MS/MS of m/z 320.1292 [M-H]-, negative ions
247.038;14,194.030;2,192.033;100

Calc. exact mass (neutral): 321.1356
Identify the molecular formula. C15H20ClN5O
What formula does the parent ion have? C15H19ClN5O-
Product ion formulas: 247.038 C11H8ClN4O-; 192.033 C9H7ClN3-
Can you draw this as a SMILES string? CCN(CC)C(=O)NCCc1nc(-c2ccc(Cl)cc2)n[nH]1
MS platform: Bruker timsTOF Pro 2
Which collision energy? 40 eV
CCS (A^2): 181.2
